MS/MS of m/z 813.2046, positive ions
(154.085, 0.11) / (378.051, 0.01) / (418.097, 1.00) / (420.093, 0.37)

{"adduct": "[2M+Na]+", "formula": "C18H22ClN3O3S", "fragments": "154.085 C6H13NNaO2+", "groups": "methoxy; urea; benzene ring; morpholine; thiazole; aryl chloride", "smiles": "C(=O)(Nc1ncc(Cc2ccc(C)c(Cl)c2)s1)N1CCOC(COC)C1", "name": "N-{5-[(3-chloro-4-methylphenyl)methyl]-1,3-thiazol-2-yl}-2-(methoxymethyl)morpholine-4-carboxamide", "instrument": "Bruker timsTOF Pro 2", "collision_energy": "stepped 20/40/60 eV", "ccs": "274.4"}
